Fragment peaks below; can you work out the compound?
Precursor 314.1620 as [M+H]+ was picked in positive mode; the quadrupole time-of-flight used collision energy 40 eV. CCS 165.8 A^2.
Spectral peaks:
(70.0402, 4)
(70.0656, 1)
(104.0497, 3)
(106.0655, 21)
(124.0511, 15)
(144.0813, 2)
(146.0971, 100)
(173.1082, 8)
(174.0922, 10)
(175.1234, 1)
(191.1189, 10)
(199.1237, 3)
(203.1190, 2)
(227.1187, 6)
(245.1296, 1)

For [M+H]+ the neutral molecule weighs 314.1620 - 1.0073 = 313.1547.
Candidates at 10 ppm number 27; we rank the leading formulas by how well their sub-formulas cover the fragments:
C16H19N5O2 +2.7 ppm, 100%
C13H20FN5O3 -0.9 ppm, 99%
C11H20ClN9 +5.4 ppm, 98%
In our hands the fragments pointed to C16H19N5O2: +2.7 ppm, RDBE 10.
Explained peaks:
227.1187 C14H15N2O+, loss of C2H5N3O
191.1189 C11H15N2O+, loss of C5H5N3O
174.0922 C11H12NO+, loss of C5H8N4O
173.1082 C11H13N2+, loss of C5H7N3O2
146.0971 C10H12N+, loss of C6H8N4O2
124.0511 C5H6N3O+, loss of C11H14N2O
106.0655 C7H8N+, loss of C9H12N4O2
70.0402 C2H4N3+, loss of C14H16N2O2
Suggested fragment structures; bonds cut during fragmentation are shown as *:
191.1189 *NC1CCCN(c2ccccc2)C1=O
174.0922 *C1CCCN(c2ccccc2)C1=O
124.0511 *C(=O)CCn1cncn1
106.0655 *CN(*)c1ccccc1
ID: n1(CCC(=O)NC2CCCN(c3ccccc3)C2=O)cncn1  FORMULA: C16H19N5O2
